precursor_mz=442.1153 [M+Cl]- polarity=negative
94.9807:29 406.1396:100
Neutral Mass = 407.1457
Formula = C20H20F3N3O3
Smiles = CC(C)Oc1cncc(C(=O)N2CCNC(=O)C2c2ccc(C(F)(F)F)cc2)c1
Instrument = Orbitrap ID-X, MSn scans merged into one pseudo-MS2
Collision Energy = merged NCE 15/20/40/60
